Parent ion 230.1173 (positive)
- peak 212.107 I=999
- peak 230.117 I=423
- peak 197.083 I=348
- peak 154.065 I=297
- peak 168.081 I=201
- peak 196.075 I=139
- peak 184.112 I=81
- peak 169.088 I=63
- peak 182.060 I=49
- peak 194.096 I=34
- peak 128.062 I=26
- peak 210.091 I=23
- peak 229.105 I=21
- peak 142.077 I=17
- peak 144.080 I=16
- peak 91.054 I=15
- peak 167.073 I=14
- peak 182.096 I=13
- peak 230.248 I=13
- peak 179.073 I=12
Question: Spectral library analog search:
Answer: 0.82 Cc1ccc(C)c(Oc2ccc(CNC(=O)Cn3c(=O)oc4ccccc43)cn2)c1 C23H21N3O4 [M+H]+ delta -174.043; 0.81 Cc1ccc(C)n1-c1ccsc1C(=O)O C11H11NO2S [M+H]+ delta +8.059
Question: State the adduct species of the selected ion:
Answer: [M+H]+
Question: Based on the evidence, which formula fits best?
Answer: C14H15NO2
Question: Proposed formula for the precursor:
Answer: C14H16NO2+
Question: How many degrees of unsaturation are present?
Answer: 8
Question: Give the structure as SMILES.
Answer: O=C(O)c1cc(C)ccc1-n1c(C)ccc1C
Question: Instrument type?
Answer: Orbitrap ID-X
Question: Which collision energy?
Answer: merged NCE 20/30/60
